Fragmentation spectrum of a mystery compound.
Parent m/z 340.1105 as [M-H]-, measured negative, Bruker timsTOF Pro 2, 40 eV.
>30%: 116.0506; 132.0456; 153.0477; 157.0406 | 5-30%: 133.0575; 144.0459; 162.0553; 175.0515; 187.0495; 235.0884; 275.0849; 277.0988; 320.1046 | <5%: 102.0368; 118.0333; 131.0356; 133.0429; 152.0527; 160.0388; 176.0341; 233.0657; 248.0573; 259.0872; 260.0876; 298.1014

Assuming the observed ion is [M-H]-, M is 340.1105 + 1.0073 = 341.1178 Da.
Elemental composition C18H16FN3O3 (+0.6 ppm, RDBE 12), picked from 64 formulas within 10 ppm.
Annotated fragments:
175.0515 C9H7N2O2-, loss of C9H8FNO
157.0406 C9H5N2O-, loss of C9H10FNO2
153.0477 C7H6FN2O-, loss of C11H9NO2
132.0456 C8H6NO-, loss of C10H9FN2O2
116.0506 C8H6N-, loss of C10H9FN2O3
Substructures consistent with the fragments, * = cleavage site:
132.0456 *c1ccc(*)c(NC(C)=O)c1
116.0506 *C1Cc2ccccc2N1*
The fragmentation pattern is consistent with CC(=O)Nc1cc(C(=O)N2c3ccccc3CC2C(N)=O)ccc1F, formula C18H16FN3O3.
